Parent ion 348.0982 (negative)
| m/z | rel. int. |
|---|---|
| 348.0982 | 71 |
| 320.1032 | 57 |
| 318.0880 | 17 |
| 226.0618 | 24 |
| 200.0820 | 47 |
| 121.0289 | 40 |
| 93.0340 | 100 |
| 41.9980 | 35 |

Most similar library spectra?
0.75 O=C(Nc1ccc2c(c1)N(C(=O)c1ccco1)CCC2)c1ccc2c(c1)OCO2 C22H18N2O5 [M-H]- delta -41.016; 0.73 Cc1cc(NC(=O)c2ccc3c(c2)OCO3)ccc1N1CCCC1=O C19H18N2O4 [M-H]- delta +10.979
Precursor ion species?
[M-H]-
Deduce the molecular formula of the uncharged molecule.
C19H15N3O4
Fragment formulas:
320.1032 C18H14N3O3-; 318.0880 C18H12N3O3-; 226.0618 C12H8N3O2-; 200.0820 C11H10N3O-; 121.0289 C7H5O2-; 93.0340 C6H5O-; 41.9980 CNO-
Predicted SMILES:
Cn1nc(-c2ccc(NC(=O)c3ccc4c(c3)OCO4)cc2)ccc1=O
Instrument:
Orbitrap ID-X
Which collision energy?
45% (normalized)
